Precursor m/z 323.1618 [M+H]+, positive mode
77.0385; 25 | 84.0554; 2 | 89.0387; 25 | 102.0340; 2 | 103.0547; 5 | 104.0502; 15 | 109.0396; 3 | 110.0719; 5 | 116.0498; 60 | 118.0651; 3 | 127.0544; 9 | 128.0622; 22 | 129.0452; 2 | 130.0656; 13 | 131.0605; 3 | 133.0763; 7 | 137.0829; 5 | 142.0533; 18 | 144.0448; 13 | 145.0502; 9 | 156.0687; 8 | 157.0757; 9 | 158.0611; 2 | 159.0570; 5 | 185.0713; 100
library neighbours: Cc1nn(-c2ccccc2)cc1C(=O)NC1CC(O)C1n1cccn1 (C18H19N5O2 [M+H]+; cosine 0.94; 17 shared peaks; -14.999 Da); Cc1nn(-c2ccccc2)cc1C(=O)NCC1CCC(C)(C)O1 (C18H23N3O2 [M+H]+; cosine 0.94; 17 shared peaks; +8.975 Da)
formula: C17H18N6O
precursor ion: C17H19N6O+
fragments: 185.0713 C11H9N2O+; 157.0757 C10H9N2+; 145.0502 C7H5N4+; 142.0533 C9H6N2+; 77.0385 C6H5+
smiles: Cc1nn(-c2ccccc2)cc1C(=O)N1CCn2c(C)nnc2C1
instrument: Bruker timsTOF Pro 2
collision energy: 60 eV
ccs: 184.4
